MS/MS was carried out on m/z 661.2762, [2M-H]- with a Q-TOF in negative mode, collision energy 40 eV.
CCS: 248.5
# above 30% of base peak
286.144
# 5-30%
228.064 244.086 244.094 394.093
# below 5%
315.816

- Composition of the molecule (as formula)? C18H21NO5
- Putative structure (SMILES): Cc1coc(CC(=O)O)c1C(=O)N(C)c1ccc(OC(C)C)cc1
